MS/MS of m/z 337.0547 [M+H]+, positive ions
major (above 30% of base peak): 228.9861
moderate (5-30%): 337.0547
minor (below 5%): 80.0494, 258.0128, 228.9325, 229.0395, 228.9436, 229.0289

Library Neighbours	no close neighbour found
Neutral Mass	336.0473
Formula	C15H17BrN2O2
Precursor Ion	C15H18BrN2O2+
Fragments	228.9861 C9H10BrO2+
Name	N-(3-bromo-4,5-dimethoxybenzyl)-N-(4-pyridinylmethyl)amine
Smiles	c1(OC)c(Br)cc(CNCc2ccncc2)cc1OC
Instrument	Orbitrap ID-X
Collision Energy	NCE 20%
